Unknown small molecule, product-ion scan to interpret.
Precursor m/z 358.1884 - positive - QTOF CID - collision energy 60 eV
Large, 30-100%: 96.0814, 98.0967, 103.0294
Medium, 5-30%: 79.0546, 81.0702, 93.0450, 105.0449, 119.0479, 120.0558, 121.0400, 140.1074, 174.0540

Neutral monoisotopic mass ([M+H]+): 358.1884 - 1.0073 = 357.1811 Da
Taking C18H23N5O3 from the 45 candidates at 10 ppm (+2.9 ppm error, RDBE 10).
So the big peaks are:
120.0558 C6H6N3+, loss of C12H18N2O3
105.0449 C6H5N2+, loss of C12H19N3O3
103.0294 C6H3N2+, loss of C12H21N3O3
98.0967 C6H12N+, loss of C12H12N4O3
96.0814 C6H10N+, loss of C12H14N4O3
81.0702 C6H9+, loss of C12H15N5O3
79.0546 C6H7+, loss of C12H17N5O3
These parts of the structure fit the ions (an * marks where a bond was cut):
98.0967 *NC(*)C1CCCC1
96.0814 *NC(*)C1CCCC1
81.0702 *C(*)C1CCCC1
79.0546 *C(*)C1CCCC1
The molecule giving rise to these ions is c1(C(NC(C)=O)C2CCCC2)nc(-c2ccc(C(=O)N(C)C)nc2)no1 (C18H23N5O3).
